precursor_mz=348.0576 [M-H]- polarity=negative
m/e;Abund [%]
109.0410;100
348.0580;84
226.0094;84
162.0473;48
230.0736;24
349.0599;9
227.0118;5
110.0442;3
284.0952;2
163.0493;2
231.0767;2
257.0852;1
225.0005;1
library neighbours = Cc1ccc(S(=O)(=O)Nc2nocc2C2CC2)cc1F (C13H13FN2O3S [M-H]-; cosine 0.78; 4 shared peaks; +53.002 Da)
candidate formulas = C14H12FN5O3S (+1.1 ppm), C12H14F3N5S2 (+1.7 ppm), C16H13ClFN3O3 (+5.5 ppm), C22H11N3S (-7.1 ppm), C8H17ClFN5O5S (+7.4 ppm); 104 CHNOPSFCl formulas within 10 ppm
formula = C14H12FN5O3S
precursor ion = C14H11FN5O3S-
fragments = 226.0094 C8H5FN3O2S-, 162.0473 C8H5FN3-, 109.0410 C5H5N2O-
smiles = O=S(=O)(Cc1noc(C2CC2)n1)c1nnc(-c2ccccc2F)[nH]1
name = 5-cyclopropyl-3-({[5-(2-fluorophenyl)-4H-1,2,4-triazol-3-yl]sulfonyl}methyl)-1,2,4-oxadiazole
instrument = Bruker timsTOF Pro 2
collision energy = 20 eV
ccs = 175.1
